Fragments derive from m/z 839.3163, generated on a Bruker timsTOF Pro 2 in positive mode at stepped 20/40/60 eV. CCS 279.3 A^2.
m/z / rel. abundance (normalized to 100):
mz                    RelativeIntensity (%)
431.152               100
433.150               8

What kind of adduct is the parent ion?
[2M+Na]+
Monoisotopic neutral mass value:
408.1620
Give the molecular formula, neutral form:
C22H24N4O2S
Give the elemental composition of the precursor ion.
C44H48N8NaO4S2+
